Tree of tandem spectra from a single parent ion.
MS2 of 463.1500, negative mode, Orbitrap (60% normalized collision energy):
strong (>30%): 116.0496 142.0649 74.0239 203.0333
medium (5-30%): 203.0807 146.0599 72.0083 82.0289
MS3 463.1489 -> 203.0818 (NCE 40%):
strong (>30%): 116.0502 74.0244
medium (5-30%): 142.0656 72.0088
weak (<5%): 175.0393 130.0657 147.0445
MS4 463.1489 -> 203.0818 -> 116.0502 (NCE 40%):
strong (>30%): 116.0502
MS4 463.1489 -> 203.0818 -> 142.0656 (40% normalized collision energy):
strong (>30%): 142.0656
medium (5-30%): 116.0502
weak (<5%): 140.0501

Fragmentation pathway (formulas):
C25H23N2O7- -(C14H12O5)-> C11H11N2O2- -(C3H5NO2)-> C8H6N-
C25H23N2O7- -(C14H12O5)-> C11H11N2O2- -(CH3NO2)-> C10H8N-
Which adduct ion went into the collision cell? [M-H]-. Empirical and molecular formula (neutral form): C25H24N2O7. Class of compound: Organic acids and derivatives > Carboxylic acids and derivatives. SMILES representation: COc1cc2oc(=O)c(CC(=O)NC(Cc3c[nH]c4ccccc34)C(=O)O)c(C)c2cc1OC.
